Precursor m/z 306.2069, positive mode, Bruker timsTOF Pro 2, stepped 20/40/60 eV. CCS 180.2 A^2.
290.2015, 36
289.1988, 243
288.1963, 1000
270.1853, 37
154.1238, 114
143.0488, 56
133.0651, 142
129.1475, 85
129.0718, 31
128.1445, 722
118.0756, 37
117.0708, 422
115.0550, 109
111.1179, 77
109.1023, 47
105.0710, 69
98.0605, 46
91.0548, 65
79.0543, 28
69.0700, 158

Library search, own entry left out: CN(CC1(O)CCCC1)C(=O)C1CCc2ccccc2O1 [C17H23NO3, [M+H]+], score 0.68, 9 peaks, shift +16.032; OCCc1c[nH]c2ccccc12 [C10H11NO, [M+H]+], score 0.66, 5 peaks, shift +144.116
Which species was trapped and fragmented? [M+H]+
Exact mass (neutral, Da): 305.1991
Candidate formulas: C18H27NO3 (+1.7 ppm), C16H29F2NS (+2.4 ppm), C12H28N5O2P (+5.1 ppm), C16H24FN5 (-6.4 ppm); 10 CHNOPSFCl formulas within 10 ppm
Based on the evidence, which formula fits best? C18H27NO3
Inferred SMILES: CC(C)CCC(C)(O)CNC(=O)C1(O)Cc2ccccc2C1
